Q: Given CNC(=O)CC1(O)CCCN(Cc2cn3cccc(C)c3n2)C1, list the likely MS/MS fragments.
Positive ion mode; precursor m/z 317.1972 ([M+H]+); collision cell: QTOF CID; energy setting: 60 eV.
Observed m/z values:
strong (>30%): 119.061 [C7H7N2+] 145.077 [C9H9N2+]
medium (5-30%): 92.051 [C6H6N+]
